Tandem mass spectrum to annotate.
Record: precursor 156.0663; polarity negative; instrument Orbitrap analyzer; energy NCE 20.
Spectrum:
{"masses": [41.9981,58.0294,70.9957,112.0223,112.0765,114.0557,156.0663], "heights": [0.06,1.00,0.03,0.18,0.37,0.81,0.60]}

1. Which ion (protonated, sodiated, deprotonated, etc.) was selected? [M-H]-
2. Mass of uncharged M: 157.0739
3. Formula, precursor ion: C7H10NO3-
4. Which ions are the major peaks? 114.0557 C5H8NO2-, 112.0765 C6H10NO-, 58.0294 C2H4NO-, 41.9981 CNO-
5. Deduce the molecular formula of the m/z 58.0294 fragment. C2H4NO-
6. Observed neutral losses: C2H2O (ketene) to 114.0557, CO2 (carbon dioxide) to 112.0765
7. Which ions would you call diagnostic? 41.9981 = cyanate
8. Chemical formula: C7H11NO3
9. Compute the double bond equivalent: 3
10. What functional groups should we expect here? carboxylic acid, amide, pyrrolidine
11. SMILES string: CC(=O)N1CCC(C(=O)O)C1
